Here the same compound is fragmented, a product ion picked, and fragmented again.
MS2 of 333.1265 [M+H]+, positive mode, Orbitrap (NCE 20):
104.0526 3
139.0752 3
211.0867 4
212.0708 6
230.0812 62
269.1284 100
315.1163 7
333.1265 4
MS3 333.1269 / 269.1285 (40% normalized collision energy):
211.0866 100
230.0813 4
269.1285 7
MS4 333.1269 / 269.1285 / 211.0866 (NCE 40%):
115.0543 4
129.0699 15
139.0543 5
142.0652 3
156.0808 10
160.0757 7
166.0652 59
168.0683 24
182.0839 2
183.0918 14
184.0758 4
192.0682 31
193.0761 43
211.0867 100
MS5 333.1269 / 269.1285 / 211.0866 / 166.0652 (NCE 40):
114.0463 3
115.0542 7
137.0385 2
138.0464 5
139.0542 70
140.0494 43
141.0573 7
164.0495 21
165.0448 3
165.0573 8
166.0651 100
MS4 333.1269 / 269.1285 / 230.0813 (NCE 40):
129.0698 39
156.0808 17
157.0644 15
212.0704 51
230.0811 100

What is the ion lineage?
C17H21N2O3S+, minus CH4OS gives C16H17N2O2+, minus C3H6O gives C13H11N2O+, minus CH3NO gives C12H8N+
Formula: C17H20N2O3S
Smiles: Cc1[nH]c(=O)c(C(=O)NC(C)C[S+](C)[O-])cc1-c1ccccc1
